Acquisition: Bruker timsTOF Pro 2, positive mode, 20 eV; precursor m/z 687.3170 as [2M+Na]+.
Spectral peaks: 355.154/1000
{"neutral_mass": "332.1637", "formula": "C20H20N4O", "fragments": "355.154 C20H20N4NaO+"}
